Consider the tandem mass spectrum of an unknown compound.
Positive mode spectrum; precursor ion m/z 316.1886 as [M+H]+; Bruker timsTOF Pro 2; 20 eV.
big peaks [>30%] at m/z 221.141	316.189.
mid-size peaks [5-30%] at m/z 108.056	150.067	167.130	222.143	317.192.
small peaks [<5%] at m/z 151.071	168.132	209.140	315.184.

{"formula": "C15H21N7O", "smiles": "n1nc2n(c1C(C)C)CCN(C(=O)CCNc1ncccn1)C2"}
